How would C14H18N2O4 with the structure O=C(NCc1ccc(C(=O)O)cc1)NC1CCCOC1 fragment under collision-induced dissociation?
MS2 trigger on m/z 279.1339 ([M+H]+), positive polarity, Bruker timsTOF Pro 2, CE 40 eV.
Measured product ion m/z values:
(220.109 9)
(219.008 10)
(208.102 3)
(178.060 5)
(135.045 100)
(102.092 77)
